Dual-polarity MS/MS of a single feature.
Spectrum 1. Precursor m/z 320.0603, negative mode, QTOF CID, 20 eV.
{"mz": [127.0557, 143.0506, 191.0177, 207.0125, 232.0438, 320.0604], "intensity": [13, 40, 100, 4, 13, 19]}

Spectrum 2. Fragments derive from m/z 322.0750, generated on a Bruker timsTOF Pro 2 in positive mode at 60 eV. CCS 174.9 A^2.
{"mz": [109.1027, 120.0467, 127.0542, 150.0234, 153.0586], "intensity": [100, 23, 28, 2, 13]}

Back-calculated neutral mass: 321.0676 from 320.0603 as [M-H]-; 321.0677 from 322.0750 as [M+H]+.
Formula	C15H15NO5S
Fragments	from the [M-H]- precursor, 232.0438 C12H10NO2S-; 191.0177 C10H7O2S-; 127.0557 C10H7-
Smiles	O=C(O)C1COCCN1S(=O)(=O)c1cccc2ccccc12
